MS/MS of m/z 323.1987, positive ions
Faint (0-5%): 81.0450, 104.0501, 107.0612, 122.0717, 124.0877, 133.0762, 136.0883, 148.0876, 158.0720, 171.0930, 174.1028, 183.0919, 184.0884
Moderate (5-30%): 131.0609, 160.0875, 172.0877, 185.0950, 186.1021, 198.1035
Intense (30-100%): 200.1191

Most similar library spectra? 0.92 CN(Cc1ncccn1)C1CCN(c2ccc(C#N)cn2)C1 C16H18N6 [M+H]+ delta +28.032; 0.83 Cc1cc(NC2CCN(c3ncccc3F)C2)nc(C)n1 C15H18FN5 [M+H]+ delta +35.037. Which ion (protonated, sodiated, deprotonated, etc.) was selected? [M+H]+. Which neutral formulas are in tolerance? C18H22N6 (+2.6 ppm), C16H32Cl2N2 (-8.8 ppm), C19H27FO3 (-9.3 ppm); 25 CHNOPSFCl formulas within 10 ppm. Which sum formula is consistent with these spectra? C18H22N6. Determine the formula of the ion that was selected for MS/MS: C18H23N6+. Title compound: 2,6-dimethyl-4-(3-{methyl[(pyrimidin-2-yl)methyl]amino}pyrrolidin-1-yl)pyridine-3-carbonitrile. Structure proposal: Cc1cc(N2CCC(N(C)Cc3ncccn3)C2)c(C#N)c(C)n1. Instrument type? Bruker timsTOF Pro 2. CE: 40 eV. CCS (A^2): 177.5.
